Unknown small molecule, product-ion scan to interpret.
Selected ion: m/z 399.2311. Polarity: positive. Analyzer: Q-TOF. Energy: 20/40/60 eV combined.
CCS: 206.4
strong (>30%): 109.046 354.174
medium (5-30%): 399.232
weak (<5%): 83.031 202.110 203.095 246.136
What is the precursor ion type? [M+H]+
Molecular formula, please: C21H27FN6O
Give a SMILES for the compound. Cc1nn(C)c(C)c1-c1cc(C(=O)N(CCN(C)C)Cc2ccc(F)cc2)[nH]n1
